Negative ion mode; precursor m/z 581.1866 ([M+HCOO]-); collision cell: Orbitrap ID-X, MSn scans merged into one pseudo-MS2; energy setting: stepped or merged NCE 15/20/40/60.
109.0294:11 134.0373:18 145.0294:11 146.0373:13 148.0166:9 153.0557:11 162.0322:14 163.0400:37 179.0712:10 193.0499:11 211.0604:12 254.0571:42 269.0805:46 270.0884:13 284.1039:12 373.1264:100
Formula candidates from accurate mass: C22H30FN8O3PS (+0.1 ppm), C22H32Cl2F2N6O3 (+0.6 ppm), C26H32O12 (-1.8 ppm), C22H43Cl2O6PS (-2.1 ppm), C28H30Cl2N6O (+4.8 ppm); 250 CHNOPSFCl formulas within 5 ppm
Molecular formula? C26H32O12
Biosynthetic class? Shikimates and Phenylpropanoids > Lignans
Which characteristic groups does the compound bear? phenol, alcohol, methoxy, glycoside, benzene ring
Identify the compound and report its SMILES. COc1cc(C2OCC3C(c4ccc(OC5OC(CO)C(O)C(O)C5O)c(OC)c4)OCC23O)ccc1O
Name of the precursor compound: 8-Hydroxypinoresinol 4'-glucoside
Which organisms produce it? Valeriana prionophylla, Eucommia ulmoides
